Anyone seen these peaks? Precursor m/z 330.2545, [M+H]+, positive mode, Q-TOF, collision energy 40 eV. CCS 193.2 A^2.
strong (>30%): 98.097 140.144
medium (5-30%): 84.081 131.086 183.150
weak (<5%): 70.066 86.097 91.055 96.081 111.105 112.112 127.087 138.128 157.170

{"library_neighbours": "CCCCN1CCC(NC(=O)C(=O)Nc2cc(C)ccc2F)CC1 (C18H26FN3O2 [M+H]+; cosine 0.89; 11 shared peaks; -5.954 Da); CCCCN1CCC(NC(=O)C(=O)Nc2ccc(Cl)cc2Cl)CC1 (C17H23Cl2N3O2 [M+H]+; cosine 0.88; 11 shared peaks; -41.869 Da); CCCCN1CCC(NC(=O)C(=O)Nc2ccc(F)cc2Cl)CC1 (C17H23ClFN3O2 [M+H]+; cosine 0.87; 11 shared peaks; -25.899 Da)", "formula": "C20H31N3O", "diagnostic_ions": "91.055 = benzyl/tropylium; 84.081 = tetrahydropyridinium (piperidine type)", "smiles": "CCCCN1CCC(NC(=O)NC2CC(c3ccccc3)C2)CC1"}
